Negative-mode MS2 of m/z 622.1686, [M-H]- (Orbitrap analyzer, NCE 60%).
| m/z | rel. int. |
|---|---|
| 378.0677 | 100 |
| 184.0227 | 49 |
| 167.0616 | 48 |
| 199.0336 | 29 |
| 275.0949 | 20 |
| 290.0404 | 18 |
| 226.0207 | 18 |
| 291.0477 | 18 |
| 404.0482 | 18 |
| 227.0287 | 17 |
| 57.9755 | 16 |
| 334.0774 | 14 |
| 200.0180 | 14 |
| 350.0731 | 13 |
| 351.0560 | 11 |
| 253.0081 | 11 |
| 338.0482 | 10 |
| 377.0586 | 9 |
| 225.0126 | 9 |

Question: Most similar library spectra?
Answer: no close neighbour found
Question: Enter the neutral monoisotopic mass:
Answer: 623.1762
Question: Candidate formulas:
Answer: C29H27F2N7O5S (-0.6 ppm), C21H41Cl2F2NO11S (+2.1 ppm), C24H31ClN9O7P (-2.2 ppm); 422 CHNOPSFCl formulas within 5 ppm
Question: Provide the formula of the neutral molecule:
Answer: C29H27F2N7O5S
Question: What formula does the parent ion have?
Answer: C29H26F2N7O5S-
Question: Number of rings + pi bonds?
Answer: 19
Question: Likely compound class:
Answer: Benzene and substituted derivatives / N-phenylureas
Question: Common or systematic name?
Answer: Relugolix
Question: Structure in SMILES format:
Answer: CONC(=O)Nc1ccc(-c2sc3c(c2CN(C)C)c(=O)n(-c2ccc(OC)nn2)c(=O)n3Cc2c(F)cccc2F)cc1
